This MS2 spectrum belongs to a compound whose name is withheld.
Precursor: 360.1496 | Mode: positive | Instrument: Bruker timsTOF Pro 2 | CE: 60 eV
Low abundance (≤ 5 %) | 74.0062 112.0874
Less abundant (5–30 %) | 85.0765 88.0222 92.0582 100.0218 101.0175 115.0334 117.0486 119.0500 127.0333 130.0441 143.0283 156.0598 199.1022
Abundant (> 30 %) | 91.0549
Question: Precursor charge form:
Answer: [M+H]+
Question: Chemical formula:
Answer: C17H21N5O2S
Question: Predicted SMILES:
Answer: CCc1nsc(N2CCN(C(=O)NC3COc4ccccc43)CC2)n1
